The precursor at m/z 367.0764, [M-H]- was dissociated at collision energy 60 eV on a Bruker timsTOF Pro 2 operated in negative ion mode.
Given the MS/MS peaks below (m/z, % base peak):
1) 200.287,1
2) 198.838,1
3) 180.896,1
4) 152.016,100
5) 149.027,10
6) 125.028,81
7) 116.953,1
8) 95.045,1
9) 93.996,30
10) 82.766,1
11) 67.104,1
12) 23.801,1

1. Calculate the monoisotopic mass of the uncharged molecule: 368.0842
2. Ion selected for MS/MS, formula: C16H16FN2O5S-
3. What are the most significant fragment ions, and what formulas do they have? 152.016 C7H3FNO2-, 93.996 CH4NO2S-
4. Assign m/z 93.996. CH4NO2S-
5. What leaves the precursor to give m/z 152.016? C9H13NO3S
6. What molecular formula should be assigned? C16H17FN2O5S
7. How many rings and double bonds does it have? 9
8. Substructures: amide, sulfonamide, benzene ring, furan, aryl fluoride
9. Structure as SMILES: CNS(=O)(=O)c1cc(C(=O)Nc2cc(F)ccc2OCC2CC2)co1
